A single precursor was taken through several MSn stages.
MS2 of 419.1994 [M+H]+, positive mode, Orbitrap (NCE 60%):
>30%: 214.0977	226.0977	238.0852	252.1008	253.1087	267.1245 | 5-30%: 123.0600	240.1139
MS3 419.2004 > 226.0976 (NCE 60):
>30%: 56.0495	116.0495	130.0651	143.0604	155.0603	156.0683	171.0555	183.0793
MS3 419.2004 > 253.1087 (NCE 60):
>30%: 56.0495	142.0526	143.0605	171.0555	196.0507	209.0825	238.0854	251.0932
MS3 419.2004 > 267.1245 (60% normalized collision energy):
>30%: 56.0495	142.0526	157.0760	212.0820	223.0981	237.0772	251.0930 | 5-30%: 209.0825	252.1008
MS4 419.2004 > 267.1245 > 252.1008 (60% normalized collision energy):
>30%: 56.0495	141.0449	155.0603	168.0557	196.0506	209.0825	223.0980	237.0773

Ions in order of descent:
C23H24FN6O+ -(C10H12FN3)-> C13H12N3O+
{"formula": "C23H23FN6O", "smiles": "n1nc(NC(C)c2ccc(F)cc2)c(C)cc1-c1ccc(-n2cnc(C)c2)c(OC)n1"}
